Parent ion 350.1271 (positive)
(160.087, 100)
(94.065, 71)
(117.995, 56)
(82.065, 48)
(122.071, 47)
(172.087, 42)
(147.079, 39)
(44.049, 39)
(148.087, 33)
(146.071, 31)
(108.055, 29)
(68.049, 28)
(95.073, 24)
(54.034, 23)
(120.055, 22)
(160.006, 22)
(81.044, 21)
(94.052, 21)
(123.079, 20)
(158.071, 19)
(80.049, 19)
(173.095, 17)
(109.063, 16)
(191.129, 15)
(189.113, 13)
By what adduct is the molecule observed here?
[M+H]+
Exact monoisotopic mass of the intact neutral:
349.1209
Candidate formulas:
C18H15F4N3 (-1.1 ppm), C13H21F2N5S2 (-2.4 ppm), C15H19N5O3S (-3.0 ppm), C9H18F3N5O6 (-3.1 ppm); 37 CHNOPSFCl formulas within 5 ppm
What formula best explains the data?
C15H19N5O3S
Which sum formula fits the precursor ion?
C15H20N5O3S+
Which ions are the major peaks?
172.087 C10H10N3+; 160.087 C9H10N3+; 147.079 C8H9N3+; 122.071 C6H8N3+; 117.995 C3H4NO2S+; 94.065 C6H8N+; 82.065 C5H8N+; 44.049 C2H6N+
Connectivity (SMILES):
Cc1noc(C)c1S(=O)(=O)N1CC2CN(c3cnccn3)CC2C1
Instrument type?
Orbitrap ID-X
Energy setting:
60% (normalized)
